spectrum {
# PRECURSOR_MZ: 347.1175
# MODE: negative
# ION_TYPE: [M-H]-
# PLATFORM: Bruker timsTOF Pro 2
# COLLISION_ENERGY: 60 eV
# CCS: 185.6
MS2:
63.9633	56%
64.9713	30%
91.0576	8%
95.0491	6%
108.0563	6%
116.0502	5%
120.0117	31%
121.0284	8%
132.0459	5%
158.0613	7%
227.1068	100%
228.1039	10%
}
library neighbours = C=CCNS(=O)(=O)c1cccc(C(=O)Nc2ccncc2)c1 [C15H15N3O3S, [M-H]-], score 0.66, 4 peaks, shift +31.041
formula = C16H20N4O3S
fragments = 120.0117 C3H6NO2S-, 64.9713 HO2S-, 63.9633 O2S-
smiles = Cc1cc(NC(=O)c2cc(S(=O)(=O)NC3CC3)ccc2C)n(C)n1
